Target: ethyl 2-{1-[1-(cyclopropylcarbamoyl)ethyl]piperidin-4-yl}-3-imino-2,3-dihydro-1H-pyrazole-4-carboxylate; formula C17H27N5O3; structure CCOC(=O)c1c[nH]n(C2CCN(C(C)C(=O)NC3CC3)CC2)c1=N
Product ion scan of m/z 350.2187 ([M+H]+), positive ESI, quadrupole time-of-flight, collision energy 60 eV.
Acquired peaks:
s [>30%]: 98.097 [C6H12N+],110.097 [C7H12N+]
m [5-30%]: 79.055 [C6H7+],81.071 [C6H9+],82.066 [C5H8N+],84.081 [C5H10N+],110.035 [C4H4N3O+]
w [<5%]: 108.082 [C7H10N+],122.036 [C5H4N3O+],140.046 [C5H6N3O2+],162.067 [C8H8N3O+]
